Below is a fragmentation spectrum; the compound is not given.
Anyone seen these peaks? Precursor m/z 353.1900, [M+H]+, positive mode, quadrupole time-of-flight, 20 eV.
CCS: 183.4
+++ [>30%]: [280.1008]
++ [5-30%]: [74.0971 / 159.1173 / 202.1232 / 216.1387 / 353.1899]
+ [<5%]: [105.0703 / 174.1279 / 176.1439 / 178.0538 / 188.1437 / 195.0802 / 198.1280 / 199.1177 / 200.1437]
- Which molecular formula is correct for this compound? C18H28N2O3S
- Annotation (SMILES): c1cc(C)ccc1CC1CCCN1C(=O)CS(=O)(=O)N(CC)CC
